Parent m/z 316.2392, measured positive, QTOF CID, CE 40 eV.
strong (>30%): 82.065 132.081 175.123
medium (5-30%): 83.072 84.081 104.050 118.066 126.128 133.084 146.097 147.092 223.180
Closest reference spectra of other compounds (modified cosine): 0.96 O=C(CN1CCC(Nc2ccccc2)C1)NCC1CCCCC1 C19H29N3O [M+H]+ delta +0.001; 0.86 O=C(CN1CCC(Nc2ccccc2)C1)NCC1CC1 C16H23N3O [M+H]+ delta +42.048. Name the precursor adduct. [M+H-H2O]+. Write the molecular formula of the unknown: C19H31N3O2. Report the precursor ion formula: C19H30N3O+. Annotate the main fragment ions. 175.123 C11H15N2+, 132.081 C9H10N+, 82.065 C5H8N+. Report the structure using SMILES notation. CNC(=O)COc1ccccc1CNC1CC(C)(C)NC(C)(C)C1.
